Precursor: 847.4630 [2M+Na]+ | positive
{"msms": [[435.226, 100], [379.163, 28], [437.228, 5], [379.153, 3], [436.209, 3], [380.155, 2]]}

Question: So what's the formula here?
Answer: C24H32N2O4
Question: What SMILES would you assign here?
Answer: CC(=O)N1Cc2ccccc2CC1C(=O)N1CC2CCCC2(C(=O)OC(C)(C)C)C1
Question: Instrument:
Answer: Bruker timsTOF Pro 2
Question: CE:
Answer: 40 eV
Question: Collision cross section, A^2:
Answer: 286.3
